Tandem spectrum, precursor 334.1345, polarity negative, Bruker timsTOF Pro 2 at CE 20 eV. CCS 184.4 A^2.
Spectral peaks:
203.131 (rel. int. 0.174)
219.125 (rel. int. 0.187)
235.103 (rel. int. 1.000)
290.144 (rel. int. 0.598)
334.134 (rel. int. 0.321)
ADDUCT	[M-H]-
FORMULA	C15H21N5O2S
SMILES	CCCCc1c(C)nc2nc(SCC3CNC(=O)O3)nn2c1C
